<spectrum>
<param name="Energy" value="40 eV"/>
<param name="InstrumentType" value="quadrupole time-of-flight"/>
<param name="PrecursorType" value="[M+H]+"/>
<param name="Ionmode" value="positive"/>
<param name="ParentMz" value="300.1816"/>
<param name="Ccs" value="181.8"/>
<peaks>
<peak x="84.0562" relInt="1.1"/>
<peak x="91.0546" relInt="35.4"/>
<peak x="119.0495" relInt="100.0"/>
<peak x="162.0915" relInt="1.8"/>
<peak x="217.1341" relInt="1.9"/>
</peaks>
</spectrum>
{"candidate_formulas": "C16H29NS2 (+0.6 ppm), C16H21N5O (-1.0 ppm), C16H26FNOS (+8.1 ppm), C8H22FN7O4 (+8.7 ppm); 16 CHNOPSFCl formulas within 10 ppm", "formula": "C16H21N5O", "precursor_ion": "C16H22N5O+", "smiles": "Cc1ccc(C(=O)N2CCN(Cc3cnnn3C)CC2)cc1"}
